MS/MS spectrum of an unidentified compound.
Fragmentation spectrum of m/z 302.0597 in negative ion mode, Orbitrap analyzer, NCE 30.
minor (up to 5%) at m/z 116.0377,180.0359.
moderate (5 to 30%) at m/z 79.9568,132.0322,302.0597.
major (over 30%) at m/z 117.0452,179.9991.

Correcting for [M-H]-, the parent compound comes out at 302.0597 + 1.0073 = 303.0670 Da.
Even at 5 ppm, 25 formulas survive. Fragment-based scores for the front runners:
C8H14N7O2PS +0.8 ppm, 96%
C11H11F2N3O5 +1.0 ppm, 65%
C14H13N3O3S -2.6 ppm, 100%
C12H7F2N7O -3.4 ppm, 65%
C14H10FN3O4 +4.8 ppm, 65%
Fragment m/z 79.9568 (O3S-) is derivable from C14H13N3O3S only; C8H14N7O2PS lacks the atoms for it.
We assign C14H13N3O3S, which fits the MS/MS peaks best (-2.6 ppm; RDBE = 10).
Main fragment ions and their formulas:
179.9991 C7H4N2O2S-, loss of C7H8NO
117.0452 C7H5N2-, loss of C7H7NO3S
79.9568 O3S-, loss of C14H12N3
Everything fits [nH]1cc(S(=O)(=O)Nc2ccccc2OC)c2cccnc12, a C14H13N3O3S molecule.
